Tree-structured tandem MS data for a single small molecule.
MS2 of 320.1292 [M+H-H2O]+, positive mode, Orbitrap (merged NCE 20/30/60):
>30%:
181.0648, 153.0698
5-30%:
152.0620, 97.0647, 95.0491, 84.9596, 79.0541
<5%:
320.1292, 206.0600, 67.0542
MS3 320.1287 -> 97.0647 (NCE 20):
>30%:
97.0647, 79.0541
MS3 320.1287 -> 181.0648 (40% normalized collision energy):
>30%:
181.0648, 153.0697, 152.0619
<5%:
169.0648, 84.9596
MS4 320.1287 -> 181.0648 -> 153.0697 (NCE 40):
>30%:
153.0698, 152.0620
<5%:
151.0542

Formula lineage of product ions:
C20H18NO3+ -(C14H9NO2)-> C6H9O+
C20H18NO3+ -(C7H9NO2)-> C13H9O+ -(CO)-> C12H9+
{"formula": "C20H19NO4", "smiles": "O=C(O)c1ccccc1-c1ccccc1C(=O)NC1CC2CCC1O2"}
